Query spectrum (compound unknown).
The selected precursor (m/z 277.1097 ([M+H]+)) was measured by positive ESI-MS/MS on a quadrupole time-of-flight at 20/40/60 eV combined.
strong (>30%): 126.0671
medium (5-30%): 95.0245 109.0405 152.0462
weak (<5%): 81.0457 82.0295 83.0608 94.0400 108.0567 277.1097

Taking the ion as [M+H]+, the neutral mass is 277.1097 - 1.0073 = 276.1024 Da.
Mass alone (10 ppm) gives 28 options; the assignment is C13H13FN4O2, error +0.6 ppm, RDBE 9.
Diagnostic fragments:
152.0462 C6H6N3O2+, loss of C7H8FN
95.0245 C4H3N2O+, loss of C9H11FN2O
94.0400 C4H4N3+, loss of C9H10FNO2
Assigned: 1-[(3-fluorophenyl)methyl]-3-(2-methoxypyrimidin-4-yl)urea / C13H13FN4O2 / n1c(NC(=O)NCc2cccc(F)c2)ccnc1OC
